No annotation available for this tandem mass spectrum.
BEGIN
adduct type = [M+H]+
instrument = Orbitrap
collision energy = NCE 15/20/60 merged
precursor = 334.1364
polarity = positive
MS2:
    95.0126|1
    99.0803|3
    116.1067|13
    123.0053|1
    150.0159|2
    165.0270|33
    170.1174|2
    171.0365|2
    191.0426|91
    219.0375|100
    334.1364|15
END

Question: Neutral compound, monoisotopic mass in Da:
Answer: 333.1300
Question: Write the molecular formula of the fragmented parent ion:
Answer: C14H19F3N3O3+
Question: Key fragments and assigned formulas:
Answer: 219.0375 C8H6F3N2O2+; 191.0426 C7H6F3N2O+; 165.0270 C5H4F3N2O+; 116.1067 C6H14NO+; 99.0803 C6H11O+
Question: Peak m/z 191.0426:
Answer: C7H6F3N2O+
Question: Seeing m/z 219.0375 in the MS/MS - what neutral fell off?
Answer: C6H13NO
Question: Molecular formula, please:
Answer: C14H18F3N3O3
Question: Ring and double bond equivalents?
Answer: 6
Question: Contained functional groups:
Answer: amide; trifluoromethyl
Question: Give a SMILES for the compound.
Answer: CC(C(=O)NCC1CCOCC1)n1nc(C(F)(F)F)ccc1=O
